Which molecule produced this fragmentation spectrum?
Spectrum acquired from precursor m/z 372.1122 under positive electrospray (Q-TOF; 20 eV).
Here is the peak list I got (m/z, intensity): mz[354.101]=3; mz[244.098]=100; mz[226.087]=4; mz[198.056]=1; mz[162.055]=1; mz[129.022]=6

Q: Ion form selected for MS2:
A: [M+H]+
Q: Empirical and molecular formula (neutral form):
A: C19H18ClN3O3
Q: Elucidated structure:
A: c1(Cl)ccc(NC(=O)c2ccccc2NC(=O)C2CC3CCC2O3)nc1
Q: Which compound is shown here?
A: (1S,2R,4R)-N-{2-[(5-chloropyridin-2-yl)carbamoyl]phenyl}-7-oxabicyclo[2.2.1]heptane-2-carboxamide
